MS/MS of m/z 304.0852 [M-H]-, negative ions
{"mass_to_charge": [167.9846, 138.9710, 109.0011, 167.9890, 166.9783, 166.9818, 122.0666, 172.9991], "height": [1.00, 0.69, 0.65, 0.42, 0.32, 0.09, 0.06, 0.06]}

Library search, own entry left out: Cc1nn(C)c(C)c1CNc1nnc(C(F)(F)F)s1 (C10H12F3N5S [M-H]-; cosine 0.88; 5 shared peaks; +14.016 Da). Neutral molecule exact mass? 305.0922. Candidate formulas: C11H14F3N5S (+0.9 ppm), C8H15F4N5OS (-2.8 ppm), C11H12ClN9 (+6.7 ppm), C11H9F2N9 (-7.9 ppm); 47 CHNOPSFCl formulas within 10 ppm. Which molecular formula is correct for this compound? C11H14F3N5S. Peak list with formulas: 167.9846 C3HF3N3S-. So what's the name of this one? N-[(1-ethyl-3,5-dimethyl-1H-pyrazol-4-yl)methyl]-5-(trifluoromethyl)-1,3,4-thiadiazol-2-amine. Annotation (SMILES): s1c(NCc2c(C)nn(CC)c2C)nnc1C(F)(F)F. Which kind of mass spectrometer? Bruker timsTOF Pro 2. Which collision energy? 40 eV. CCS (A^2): 168.3.
